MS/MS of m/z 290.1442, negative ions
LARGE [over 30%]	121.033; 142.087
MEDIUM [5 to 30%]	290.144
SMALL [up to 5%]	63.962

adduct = [M-H]-
candidate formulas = C13H25NO4S (+3.6 ppm), C11H22FN5OS (-4.9 ppm), C14H26FNS2 (+8.3 ppm); 15 CHNOPSFCl formulas within 10 ppm
formula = C13H25NO4S
precursor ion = C13H24NO4S-
fragments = 142.087 C7H12NO2-, 121.033 C4H9O2S-, 63.962 O2S-
smiles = CC(C)(C)S(=O)(=O)CCNC(=O)C1(O)CCCCC1
instrument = Bruker timsTOF Pro 2
collision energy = 20 eV
ccs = 169.7
